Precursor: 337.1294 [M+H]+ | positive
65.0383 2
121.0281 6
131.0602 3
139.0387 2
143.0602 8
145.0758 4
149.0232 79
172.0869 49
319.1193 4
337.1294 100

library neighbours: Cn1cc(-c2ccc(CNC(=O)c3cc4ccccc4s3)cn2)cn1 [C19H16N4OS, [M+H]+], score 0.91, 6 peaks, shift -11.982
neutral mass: 336.1222
formula: C18H16N4O3
precursor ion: C18H17N4O3+
neutral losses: H2O (water) to 319.1193
smiles: Cn1cc(-c2ccc(CNC(=O)c3ccc4c(c3)OCO4)cn2)cn1
instrument: Orbitrap ID-X
collision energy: stepped or merged NCE 20/45/60
